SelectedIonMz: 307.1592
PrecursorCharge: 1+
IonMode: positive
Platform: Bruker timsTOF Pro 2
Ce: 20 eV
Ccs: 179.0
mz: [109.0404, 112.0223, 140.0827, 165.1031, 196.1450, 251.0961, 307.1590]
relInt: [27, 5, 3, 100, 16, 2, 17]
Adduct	[M+H]+
Formula	C15H22N4OS
Smiles	C(CN(C)C(=O)c1cn(C(C)(C)C)nc1C)c1nccs1
